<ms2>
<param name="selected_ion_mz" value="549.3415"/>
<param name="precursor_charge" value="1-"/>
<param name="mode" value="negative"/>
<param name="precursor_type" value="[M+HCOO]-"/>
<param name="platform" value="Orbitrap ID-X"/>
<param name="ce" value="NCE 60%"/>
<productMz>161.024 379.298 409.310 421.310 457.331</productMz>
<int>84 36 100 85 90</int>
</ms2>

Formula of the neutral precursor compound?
C30H48O6
Major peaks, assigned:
457.331 C29H45O4-, 421.310 C29H41O2-, 409.310 C28H41O2-
Predicted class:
Triterpenoids
Biosynthesis-based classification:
Terpenoids / Triterpenoids / Oleanane triterpenoids
Structure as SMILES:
OCC1(C)C(O)C(O)CC2(C)C1CCC1(C)C2CC=C2C3C(O)C(C)(C)CCC3(C(=O)O)CCC21C
Compound:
arjungenin
